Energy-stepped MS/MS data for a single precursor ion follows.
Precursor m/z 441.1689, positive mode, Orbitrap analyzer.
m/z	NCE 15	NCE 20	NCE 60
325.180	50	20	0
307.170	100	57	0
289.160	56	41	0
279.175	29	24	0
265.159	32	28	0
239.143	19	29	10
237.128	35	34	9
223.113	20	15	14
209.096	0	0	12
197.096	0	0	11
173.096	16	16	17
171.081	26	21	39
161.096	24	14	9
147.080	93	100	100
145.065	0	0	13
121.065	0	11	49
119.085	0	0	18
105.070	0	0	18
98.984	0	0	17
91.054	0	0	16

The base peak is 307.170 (C21H23O2+) when the collision energy is low and 147.080 (C10H11O+) when it is high.
ADDUCT: [M+H]+
FRAGMENTS: 325.180 C21H25O3+; 307.170 C21H23O2+; 289.160 C21H21O+; 279.175 C20H23O+; 265.159 C19H21O+; 239.143 C17H19O+; 237.128 C17H17O+; 223.113 C16H15O+
FORMULA: C21H29O8P
CLASS: Pregnane steroids
NAME: Prednisolone phosphate
SMILES: C1(=O)C=CC2(C)C(=C1)CCC1C2C(O)CC2(C)C1CCC2(O)C(=O)COP(=O)(O)O
